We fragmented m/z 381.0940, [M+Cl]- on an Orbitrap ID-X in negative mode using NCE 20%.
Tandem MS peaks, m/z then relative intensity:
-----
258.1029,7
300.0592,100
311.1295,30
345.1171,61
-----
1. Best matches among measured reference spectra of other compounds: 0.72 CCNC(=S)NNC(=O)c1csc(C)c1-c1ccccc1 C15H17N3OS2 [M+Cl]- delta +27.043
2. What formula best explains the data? C20H18N4S
3. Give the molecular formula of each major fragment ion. 345.1171 C20H17N4S-, 258.1029 C17H12N3-
4. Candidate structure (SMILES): CCNC(=S)Nc1ccc(-c2nccc3c2[nH]c2ccccc23)cc1
5. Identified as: N-[4-(9H-beta-carbolin-1-yl)phenyl]-N'-ethylthiourea
